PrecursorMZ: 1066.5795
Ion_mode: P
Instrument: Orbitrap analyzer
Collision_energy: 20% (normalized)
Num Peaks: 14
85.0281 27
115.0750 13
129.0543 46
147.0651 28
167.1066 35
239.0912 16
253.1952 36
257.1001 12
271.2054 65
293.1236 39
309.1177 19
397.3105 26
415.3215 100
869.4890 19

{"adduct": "[M+NH4]+", "formula": "C51H84O22", "precursor_ion": "C51H88NO22+", "rdbe": "10", "class": "Steroids and steroid derivatives / Steroidal glycosides", "np_class": "Terpenoids > Steroids > Furostane steroids", "groups": "alcohol, glycoside, steroid-type tetracycle", "smiles": "C1(OC2OC(C)C(O)C(O)C2O)C(OC2CCC3(C)C(=CCC4C3CCC3(C)C4CC4OC(O)(CCC(C)COC5OC(CO)C(O)C(O)C5O)C(C)C43)C2)OC(CO)C(OC2OC(C)C(O)C(O)C2O)C1O", "reported_from": "Tribulus terrestris, Trigonella foenum-graecum, Asparagus officinalis, Dioscorea collettii, among others"}
